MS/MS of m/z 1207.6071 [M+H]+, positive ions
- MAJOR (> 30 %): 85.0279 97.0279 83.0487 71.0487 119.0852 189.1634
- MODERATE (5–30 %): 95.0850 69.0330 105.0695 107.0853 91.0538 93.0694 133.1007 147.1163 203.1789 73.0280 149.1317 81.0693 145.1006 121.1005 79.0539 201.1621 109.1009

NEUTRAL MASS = 1206.6033
FORMULA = C58H94O26
FRAGMENTS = 97.0279 C5H5O2+, 85.0279 C4H5O2+, 83.0487 C5H7O+, 81.0693 C6H9+, 73.0280 C3H5O2+, 71.0487 C4H7O+, 69.0330 C4H5O+
GROUPS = ester; alcohol; glycoside
SMILES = CC1OC(OC2C(OC3CCC4(C)C(CCC5(C)C4CC=C4C6CC(C)(C)CCC6(C(=O)OC6OC(CO)C(OC7OC(CO)C(O)C(O)C7O)C(O)C6O)CCC45C)C3(C)CO)OCC(O)C2OC2OCC(O)C(O)C2O)C(O)C(O)C1O
NAME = Fulvotomentoside A
INSTRUMENT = Orbitrap ID-X
COLLISION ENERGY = NCE 60%
